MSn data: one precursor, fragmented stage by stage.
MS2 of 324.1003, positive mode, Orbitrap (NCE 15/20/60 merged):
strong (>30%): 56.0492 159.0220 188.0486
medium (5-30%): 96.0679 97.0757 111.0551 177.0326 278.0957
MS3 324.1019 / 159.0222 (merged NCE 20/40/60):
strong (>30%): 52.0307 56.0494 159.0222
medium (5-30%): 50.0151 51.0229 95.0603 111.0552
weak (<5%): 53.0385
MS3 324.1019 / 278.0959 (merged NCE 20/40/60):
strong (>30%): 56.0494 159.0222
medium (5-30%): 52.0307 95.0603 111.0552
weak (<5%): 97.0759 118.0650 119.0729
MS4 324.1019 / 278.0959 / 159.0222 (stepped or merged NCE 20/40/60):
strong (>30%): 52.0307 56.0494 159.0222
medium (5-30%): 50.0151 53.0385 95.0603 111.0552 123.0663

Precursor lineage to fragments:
C14H18N3O4S+, minus C9H11NO2 gives C5H7N2O2S+
C14H18N3O4S+, minus CH2O2 gives C13H16N3O2S+, minus C8H9N gives C5H7N2O2S+
Question: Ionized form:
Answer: [M+H]+
Question: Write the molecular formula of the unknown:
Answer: C14H17N3O4S
Question: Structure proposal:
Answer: c1ccccc1C(CNS(=O)(=O)c1cnn(C)c1C)C(=O)O
